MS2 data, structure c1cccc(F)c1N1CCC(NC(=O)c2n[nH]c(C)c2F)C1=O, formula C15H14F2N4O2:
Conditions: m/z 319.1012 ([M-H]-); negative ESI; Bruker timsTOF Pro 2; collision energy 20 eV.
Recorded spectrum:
99.037 65
142.042 5
152.061 2
163.068 24
199.050 4
208.052 7
219.058 73
319.101 100
